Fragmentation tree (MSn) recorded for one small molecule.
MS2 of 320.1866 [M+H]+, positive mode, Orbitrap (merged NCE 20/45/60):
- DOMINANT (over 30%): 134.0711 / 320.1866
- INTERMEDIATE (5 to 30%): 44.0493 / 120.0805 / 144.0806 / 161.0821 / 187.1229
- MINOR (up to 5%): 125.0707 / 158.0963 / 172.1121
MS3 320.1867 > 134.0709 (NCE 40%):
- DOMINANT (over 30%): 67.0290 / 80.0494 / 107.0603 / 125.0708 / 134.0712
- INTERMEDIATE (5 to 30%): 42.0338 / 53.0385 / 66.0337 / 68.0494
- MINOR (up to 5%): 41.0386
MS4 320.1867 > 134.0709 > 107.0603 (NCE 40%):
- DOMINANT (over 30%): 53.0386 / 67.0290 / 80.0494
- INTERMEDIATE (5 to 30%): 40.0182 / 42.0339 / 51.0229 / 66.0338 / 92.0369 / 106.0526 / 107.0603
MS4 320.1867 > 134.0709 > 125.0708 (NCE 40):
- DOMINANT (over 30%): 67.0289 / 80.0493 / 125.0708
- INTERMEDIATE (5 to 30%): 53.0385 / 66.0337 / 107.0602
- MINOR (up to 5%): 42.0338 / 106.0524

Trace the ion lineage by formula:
C19H22N5+ -(C12H14N2)-> C7H8N3+ -(CHN)-> C6H7N2+
Q: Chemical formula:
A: C19H21N5
Q: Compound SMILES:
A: Cc1cc(N2CCN(c3nccc4ccccc34)CC2)nc(C)n1
